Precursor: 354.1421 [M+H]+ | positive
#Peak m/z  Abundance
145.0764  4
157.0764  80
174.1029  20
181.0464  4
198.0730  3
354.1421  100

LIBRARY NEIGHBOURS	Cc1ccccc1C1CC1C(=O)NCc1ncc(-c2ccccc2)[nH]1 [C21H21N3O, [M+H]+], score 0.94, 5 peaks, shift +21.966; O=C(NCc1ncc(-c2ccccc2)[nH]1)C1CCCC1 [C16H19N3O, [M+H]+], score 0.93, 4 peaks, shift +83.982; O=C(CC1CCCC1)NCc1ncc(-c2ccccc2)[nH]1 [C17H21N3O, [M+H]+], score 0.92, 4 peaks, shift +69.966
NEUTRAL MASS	353.1340
FORMULA	C20H17F2N3O
SMILES	O=C(NCc1ncc(-c2ccccc2)[nH]1)C1CC1c1ccc(F)c(F)c1
NAME	2-(3,4-difluorophenyl)-N-[(5-phenyl-1H-imidazol-2-yl)methyl]cyclopropane-1-carboxamide
INSTRUMENT	Bruker timsTOF Pro 2
COLLISION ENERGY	20 eV
CCS	193.4
